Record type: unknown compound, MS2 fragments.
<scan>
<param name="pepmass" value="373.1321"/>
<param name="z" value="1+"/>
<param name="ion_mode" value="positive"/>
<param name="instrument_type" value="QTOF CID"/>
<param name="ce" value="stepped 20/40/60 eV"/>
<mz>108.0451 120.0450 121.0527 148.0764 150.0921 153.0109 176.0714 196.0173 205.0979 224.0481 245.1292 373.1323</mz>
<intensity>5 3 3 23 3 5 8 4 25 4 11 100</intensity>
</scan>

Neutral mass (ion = [M+H]+): 373.1321 - 1.0073 = 372.1248 Da.
Of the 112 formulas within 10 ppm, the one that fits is C20H21ClN2O3 (+2.0 ppm, RDBE 11).
Interpretation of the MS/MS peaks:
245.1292 C14H17N2O2+, loss of C6H5ClO
205.0979 C11H13N2O2+, loss of C9H9ClO
176.0714 C10H10NO2+, loss of C10H12ClNO
153.0109 C8H6ClO+, loss of C12H16N2O2
148.0764 C9H10NO+, loss of C11H12ClNO2
Annotated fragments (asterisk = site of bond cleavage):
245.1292 *C1CCN(C(=O)C2CCOC2c2cccnc2)C1
176.0714 *C(=O)C1CCOC1c1cccnc1
148.0764 *C1CCOC1c1cccnc1
Identified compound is 3-[(2S,3S)-3-[3-(2-chlorophenoxy)pyrrolidine-1-carbonyl]oxolan-2-yl]pyridine; C20H21ClN2O3; O=C(C1CCOC1c1cccnc1)N1CCC(Oc2ccccc2Cl)C1
